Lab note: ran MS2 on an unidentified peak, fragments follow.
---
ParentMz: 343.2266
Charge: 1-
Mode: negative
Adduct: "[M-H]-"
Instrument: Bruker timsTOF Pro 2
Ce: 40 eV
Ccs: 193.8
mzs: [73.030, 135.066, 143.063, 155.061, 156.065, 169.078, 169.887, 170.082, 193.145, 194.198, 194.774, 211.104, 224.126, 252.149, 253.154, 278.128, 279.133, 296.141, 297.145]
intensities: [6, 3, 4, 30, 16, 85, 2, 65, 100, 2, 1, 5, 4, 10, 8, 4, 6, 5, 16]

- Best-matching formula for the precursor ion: C18H27N6O-
- Which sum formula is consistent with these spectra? C18H28N6O
- how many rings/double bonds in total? 8
- Output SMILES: Cc1nn(C)c(C)c1CC(=O)N1CCCCC1c1n[nH]c(C(C)C)n1
